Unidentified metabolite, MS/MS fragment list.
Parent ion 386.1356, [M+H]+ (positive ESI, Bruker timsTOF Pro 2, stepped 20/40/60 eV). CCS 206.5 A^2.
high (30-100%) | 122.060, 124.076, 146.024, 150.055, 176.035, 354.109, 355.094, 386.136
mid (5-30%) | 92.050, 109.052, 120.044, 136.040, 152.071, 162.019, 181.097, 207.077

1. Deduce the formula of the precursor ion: C19H20N3O6+
2. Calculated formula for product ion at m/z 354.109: C18H16N3O5+
3. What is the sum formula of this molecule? C19H19N3O6
4. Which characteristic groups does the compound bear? ester, amide, methoxy, benzene ring
5. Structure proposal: c1cc(OC)c(NC(=O)C(=O)Nc2ccc(C(=O)OC)cc2)cc1C(=O)NC
